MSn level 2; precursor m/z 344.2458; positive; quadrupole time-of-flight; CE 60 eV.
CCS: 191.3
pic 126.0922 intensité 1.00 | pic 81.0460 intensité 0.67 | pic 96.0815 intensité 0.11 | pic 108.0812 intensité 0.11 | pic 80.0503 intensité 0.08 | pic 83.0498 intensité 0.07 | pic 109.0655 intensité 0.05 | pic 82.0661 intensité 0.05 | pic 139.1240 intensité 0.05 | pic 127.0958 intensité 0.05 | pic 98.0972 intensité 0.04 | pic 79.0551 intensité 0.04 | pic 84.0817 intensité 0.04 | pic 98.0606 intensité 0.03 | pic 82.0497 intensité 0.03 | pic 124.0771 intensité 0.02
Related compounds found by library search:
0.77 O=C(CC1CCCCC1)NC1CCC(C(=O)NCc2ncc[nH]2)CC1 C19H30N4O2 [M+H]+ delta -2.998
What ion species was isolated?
[M+H]+
Q: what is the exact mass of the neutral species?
343.2372
Write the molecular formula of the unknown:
C19H29N5O
Characteristic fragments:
84.0817 = tetrahydropyridinium (piperidine type)
Q: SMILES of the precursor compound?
c1cc(CN2CCCC(Cc3nc(C4CCCCCC4)no3)C2)n[nH]1
